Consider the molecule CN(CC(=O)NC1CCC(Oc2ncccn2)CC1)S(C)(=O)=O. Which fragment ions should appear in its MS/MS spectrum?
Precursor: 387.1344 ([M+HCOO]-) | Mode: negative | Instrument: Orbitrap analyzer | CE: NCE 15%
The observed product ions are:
mass/charge	norm. int.	ion
44.9976	100
78.9853	2	CH3O2S-
95.0244	42	C4H3N2O-
341.1287	51	C14H21N4O4S-
